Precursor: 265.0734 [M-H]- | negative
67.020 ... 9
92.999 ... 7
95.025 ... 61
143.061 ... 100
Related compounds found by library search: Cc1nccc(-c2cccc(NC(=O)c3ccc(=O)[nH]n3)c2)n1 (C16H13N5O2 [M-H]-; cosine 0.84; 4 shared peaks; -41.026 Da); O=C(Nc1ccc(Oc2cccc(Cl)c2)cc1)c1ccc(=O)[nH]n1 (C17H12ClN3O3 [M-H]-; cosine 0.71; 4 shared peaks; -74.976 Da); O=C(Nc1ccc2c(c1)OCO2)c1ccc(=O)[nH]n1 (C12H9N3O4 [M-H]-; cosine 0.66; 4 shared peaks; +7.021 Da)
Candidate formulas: C7H15F4N2O2P (-0.2 ppm), C14H10N4O2 (+1.1 ppm), C8H16Cl2N6 (-2.5 ppm); 24 CHNOPSFCl formulas within 10 ppm
Which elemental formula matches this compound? C14H10N4O2
Fragment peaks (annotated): 143.061 C9H7N2-, 95.025 C4H3N2O-
Any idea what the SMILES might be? O=C(Nc1cccc2cccnc12)c1ccc(=O)[nH]n1
MS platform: Bruker timsTOF Pro 2
Collision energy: 60 eV
CCS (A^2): 164.7
